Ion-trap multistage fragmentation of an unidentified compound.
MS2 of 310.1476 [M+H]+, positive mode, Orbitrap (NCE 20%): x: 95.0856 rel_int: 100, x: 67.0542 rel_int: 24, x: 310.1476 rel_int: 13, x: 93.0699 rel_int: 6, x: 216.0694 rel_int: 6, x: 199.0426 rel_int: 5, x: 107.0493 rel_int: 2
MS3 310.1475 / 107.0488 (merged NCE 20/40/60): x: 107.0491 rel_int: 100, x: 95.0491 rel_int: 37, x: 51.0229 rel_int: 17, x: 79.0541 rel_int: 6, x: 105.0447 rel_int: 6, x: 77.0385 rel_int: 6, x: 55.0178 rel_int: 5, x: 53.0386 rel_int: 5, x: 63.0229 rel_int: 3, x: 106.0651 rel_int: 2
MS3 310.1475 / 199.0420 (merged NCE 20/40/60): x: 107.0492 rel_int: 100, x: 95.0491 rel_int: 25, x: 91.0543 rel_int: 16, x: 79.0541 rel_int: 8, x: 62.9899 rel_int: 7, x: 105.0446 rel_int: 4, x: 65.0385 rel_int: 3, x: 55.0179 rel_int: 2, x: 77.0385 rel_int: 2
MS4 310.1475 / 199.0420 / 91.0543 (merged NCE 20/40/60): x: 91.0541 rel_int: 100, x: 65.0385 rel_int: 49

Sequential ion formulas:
C16H24NO3S+, minus C7H13N gives C9H11O3S+, minus C2H4O3S gives C7H7+
Formula: C16H23NO3S
Smiles: O=S(=O)(CCO)c1ccc(CNC2CCC23CCC3)cc1
